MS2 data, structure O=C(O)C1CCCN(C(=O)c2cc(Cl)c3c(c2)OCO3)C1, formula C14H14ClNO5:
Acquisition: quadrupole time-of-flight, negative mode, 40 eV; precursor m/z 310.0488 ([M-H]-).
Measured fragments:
mass=89.003;height=7
mass=124.980;height=100
mass=154.991;height=31
Collision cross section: 179.4
